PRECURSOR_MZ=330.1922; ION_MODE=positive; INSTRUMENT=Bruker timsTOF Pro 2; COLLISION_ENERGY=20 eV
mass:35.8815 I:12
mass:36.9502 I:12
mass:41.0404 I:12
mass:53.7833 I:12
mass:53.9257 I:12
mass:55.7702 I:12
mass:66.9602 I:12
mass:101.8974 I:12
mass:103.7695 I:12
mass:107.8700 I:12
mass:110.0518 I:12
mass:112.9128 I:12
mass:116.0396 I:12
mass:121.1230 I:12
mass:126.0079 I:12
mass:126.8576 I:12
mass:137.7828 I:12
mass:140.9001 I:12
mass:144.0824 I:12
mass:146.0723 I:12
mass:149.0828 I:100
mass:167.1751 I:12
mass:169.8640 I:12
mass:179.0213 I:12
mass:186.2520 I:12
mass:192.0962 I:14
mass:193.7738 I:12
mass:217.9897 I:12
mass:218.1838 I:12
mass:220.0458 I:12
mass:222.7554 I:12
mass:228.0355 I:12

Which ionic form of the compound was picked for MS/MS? [M+H]+
What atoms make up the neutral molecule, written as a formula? C17H23N5O2
Which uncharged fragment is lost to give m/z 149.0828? C10H15NO2
Structure, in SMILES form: Cc1cc2nccc(NC(=O)NC3(C4CCCCO4)CCC3)n2n1
